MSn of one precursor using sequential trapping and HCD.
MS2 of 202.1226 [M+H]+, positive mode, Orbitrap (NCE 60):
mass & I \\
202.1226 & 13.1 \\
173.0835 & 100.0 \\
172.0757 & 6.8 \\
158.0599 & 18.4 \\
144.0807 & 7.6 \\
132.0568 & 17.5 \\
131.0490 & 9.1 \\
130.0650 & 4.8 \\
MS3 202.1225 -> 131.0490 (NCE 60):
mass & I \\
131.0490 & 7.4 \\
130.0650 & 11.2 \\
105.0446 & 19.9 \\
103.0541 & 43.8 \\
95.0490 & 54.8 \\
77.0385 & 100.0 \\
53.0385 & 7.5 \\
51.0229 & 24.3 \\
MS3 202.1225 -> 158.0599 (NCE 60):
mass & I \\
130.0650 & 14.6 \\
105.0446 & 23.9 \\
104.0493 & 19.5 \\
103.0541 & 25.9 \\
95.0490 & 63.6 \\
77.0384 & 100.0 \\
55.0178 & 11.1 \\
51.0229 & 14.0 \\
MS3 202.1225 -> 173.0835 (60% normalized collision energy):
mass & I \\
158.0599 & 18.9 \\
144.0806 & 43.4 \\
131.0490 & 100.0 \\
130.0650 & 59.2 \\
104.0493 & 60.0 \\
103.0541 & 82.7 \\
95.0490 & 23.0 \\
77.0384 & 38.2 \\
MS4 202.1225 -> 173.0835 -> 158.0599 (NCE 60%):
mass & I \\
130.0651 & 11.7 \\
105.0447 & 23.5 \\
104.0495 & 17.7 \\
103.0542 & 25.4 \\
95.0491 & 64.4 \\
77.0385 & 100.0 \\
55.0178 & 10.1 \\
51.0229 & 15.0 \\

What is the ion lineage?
C13H16NO+ -(C3H8)-> C10H8NO+
C13H16NO+ -(C2H5)-> C11H11NO+ -(CH3)-> C10H8NO+
Question: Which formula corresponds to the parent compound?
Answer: C13H15NO
Question: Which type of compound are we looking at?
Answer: Organoheterocyclic compounds > Quinolines and derivatives
Question: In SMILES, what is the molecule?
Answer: c1(=O)cc(CCC)n(C)c2ccccc12
Question: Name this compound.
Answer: Leptomerine
Question: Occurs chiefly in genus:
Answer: Haplophyllum
